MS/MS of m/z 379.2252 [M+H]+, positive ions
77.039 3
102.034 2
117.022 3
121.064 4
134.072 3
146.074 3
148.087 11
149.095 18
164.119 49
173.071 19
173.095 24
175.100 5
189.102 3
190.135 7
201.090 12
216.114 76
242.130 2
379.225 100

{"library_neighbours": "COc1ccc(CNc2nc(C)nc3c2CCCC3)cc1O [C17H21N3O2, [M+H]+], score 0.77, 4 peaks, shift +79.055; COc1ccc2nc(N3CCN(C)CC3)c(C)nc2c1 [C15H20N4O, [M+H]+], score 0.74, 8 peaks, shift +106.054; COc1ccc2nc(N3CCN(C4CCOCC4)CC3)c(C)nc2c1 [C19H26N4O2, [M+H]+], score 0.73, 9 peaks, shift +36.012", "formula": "C21H26N6O", "diagnostic_ions": "77.039 = phenyl", "name": "6-methoxy-3-methyl-2-{4-[4-(propan-2-yl)pyrimidin-2-yl]piperazin-1-yl}quinoxaline", "smiles": "n1c(C)c(N2CCN(c3nccc(C(C)C)n3)CC2)nc2ccc(OC)cc12", "instrument": "Bruker timsTOF Pro 2", "collision_energy": "20/40/60 eV combined", "ccs": "192.2"}
